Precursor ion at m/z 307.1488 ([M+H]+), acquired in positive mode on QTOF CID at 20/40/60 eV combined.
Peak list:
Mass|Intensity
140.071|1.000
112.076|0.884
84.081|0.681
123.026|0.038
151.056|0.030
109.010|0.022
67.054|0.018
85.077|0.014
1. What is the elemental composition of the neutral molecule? C16H22N2O2S
2. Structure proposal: CC(CNC(=O)CN1CCCCC1=O)Sc1ccccc1
